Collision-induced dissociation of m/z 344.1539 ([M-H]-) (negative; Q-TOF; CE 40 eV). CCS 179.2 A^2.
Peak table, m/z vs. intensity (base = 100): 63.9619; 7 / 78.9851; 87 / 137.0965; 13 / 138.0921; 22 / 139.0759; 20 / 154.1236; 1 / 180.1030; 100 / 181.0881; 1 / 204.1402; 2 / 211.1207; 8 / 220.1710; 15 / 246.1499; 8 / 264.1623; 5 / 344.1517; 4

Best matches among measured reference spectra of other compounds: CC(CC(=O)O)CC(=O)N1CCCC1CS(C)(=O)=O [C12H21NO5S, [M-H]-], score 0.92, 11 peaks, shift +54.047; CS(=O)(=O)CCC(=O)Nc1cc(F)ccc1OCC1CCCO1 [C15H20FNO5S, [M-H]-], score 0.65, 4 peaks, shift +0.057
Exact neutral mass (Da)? 345.1610
Elemental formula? C16H27NO5S
Structural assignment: CS(=O)(=O)CC1CCCN1C(=O)CC1(CC(=O)O)CCCCC1
